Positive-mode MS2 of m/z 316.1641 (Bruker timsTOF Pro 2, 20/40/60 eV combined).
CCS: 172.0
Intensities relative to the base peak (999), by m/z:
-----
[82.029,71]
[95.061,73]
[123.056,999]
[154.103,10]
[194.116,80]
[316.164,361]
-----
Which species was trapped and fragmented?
[M+H]+
Provide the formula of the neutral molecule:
C15H20F3N3O
Compound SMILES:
Cc1nc(C(=O)N2CCC(C(F)(F)F)C3(CCC3)C2)c(C)[nH]1
